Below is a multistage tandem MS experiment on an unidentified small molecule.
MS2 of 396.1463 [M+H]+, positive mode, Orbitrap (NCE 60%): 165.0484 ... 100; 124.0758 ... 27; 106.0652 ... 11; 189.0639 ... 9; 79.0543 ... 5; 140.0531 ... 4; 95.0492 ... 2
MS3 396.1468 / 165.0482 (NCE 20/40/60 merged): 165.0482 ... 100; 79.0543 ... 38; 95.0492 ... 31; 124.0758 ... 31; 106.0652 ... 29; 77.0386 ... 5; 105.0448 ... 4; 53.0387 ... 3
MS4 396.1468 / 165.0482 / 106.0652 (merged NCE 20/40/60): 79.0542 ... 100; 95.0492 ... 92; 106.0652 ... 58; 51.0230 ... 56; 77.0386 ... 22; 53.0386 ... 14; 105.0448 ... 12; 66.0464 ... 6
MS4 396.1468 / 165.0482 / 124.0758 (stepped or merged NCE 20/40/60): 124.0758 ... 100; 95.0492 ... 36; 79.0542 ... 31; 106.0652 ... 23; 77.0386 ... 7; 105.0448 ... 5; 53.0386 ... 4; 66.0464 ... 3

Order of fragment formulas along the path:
C18H21F3N5S+, minus C10H12F3N3 gives C8H9N2S+, minus CHNS gives C7H8N+
FORMULA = C18H20F3N5S
CLASS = Diazinanes / Piperazines
SMILES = Cc1cc(C)nc(NC(=S)N2CCN(c3ccc(C(F)(F)F)cn3)CC2)c1
